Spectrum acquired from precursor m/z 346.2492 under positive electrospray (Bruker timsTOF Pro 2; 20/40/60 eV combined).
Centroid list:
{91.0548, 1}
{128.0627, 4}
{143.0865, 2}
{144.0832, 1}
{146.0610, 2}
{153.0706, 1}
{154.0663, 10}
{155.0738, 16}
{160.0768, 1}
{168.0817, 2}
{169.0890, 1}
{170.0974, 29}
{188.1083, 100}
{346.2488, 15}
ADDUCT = [M+H]+
NEUTRAL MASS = 345.2416
PRECURSOR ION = C20H32N3O2+
FRAGMENTS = 188.1083 C12H14NO+, 170.0974 C12H12N+, 155.0738 C11H9N+, 154.0663 C11H8N+, 128.0627 C10H8+
FORMULA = C20H31N3O2
RDBE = 7
GROUPS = amide; methoxy; tertiary amine; aniline nitrogen; benzene ring; piperazine; pyrrolidine
SMILES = COCCN1CCN(C(=O)c2cc(C)ccc2N2CCCC2)CC1C
